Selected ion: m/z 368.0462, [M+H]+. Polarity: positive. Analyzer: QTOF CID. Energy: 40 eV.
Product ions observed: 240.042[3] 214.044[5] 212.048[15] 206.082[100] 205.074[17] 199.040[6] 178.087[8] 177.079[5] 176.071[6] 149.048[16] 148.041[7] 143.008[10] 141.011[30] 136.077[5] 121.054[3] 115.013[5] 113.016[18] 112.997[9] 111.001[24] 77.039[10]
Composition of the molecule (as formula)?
C17H15Cl2NO4
Can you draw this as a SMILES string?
O=C(COc1ccc(Cl)cc1)Nc1cc2c(cc1Cl)OCCCO2
